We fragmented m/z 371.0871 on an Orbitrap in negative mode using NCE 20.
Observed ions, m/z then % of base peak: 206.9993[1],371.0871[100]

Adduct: [M-H]-
Formula: C19H17FN2O3S
Precursor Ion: C19H16FN2O3S-
Smiles: Cc1cc(F)cc2c1CN(S(=O)(=O)c1ccc3[nH]c(=O)ccc3c1)CC2
